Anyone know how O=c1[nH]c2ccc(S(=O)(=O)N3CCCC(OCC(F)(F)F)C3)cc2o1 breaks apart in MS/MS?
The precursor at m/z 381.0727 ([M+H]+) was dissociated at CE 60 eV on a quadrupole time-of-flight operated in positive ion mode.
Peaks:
strong (>30%): 78.034 84.081 106.029 134.024
medium (5-30%): 150.019 162.030
weak (<5%): 82.065
